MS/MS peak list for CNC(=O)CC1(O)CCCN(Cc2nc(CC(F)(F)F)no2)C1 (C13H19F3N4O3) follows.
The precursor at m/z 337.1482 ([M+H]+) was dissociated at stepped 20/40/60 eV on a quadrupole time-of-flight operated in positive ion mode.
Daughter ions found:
337.148,0.419 [C13H20F3N4O3+]|319.138,0.461 [C13H18F3N4O2+]|260.101,0.244 [C11H13F3N3O+]|185.129,1.000 [C9H17N2O2+]|167.119,0.914|136.076,0.323 [C8H10NO+]|124.076,0.115 [C7H10NO+]|112.076,0.197 [C6H10NO+]|108.081,0.134 [C7H10N+]|96.081,0.251 [C6H10N+]
Ion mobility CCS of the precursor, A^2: 170.1
